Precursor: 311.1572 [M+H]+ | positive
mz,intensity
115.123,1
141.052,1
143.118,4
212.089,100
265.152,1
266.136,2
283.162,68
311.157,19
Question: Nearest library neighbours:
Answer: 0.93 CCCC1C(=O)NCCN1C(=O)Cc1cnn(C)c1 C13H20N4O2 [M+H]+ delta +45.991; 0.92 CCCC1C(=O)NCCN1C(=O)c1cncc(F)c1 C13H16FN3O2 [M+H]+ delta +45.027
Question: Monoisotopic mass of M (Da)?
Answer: 310.1493
Question: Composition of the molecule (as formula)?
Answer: C16H20F2N2O2
Question: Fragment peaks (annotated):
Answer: 283.162 C15H21F2N2O+; 212.089 C11H12F2NO+; 143.118 C7H15N2O+
Question: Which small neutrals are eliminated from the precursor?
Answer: CO (carbon monoxide) to 283.162
Question: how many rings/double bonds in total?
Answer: 7
Question: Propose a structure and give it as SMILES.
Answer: CC(C)C1C(=O)NCCN1C(=O)CCc1cc(F)ccc1F
Question: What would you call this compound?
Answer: 4-[3-(2,5-difluorophenyl)propanoyl]-3-(propan-2-yl)piperazin-2-one
Question: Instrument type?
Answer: Bruker timsTOF Pro 2
Question: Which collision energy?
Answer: 20 eV
Question: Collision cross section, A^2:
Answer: 167.3
